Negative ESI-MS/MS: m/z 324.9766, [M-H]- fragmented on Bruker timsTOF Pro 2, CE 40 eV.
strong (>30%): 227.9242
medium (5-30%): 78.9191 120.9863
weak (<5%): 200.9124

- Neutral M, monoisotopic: 325.9837
- Assigned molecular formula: C11H11BrN4OS
- Top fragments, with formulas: 227.9242 C6H3BrN3S-; 78.9191 Br-
- Output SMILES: CN1CC(Nc2ncnc3cc(Br)sc23)CC1=O
